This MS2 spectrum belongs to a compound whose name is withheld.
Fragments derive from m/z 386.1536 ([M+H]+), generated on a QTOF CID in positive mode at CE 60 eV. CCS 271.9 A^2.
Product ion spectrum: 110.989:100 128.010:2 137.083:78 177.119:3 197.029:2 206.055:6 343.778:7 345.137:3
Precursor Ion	C20H24N3O3S+
Fragments	137.083 C8H11NO+, 110.989 C5H3OS+
Formula	C20H23N3O3S
Rdbe	11
Groups	amide; benzene ring; piperidine; thiophene
Smiles	CC(NC(=O)c1cccs1)C(=O)N1CCC(C(=O)Nc2ccccc2)CC1
Name	N-phenyl-1-{2-[(thiophen-2-yl)formamido]propanoyl}piperidine-4-carboxamide
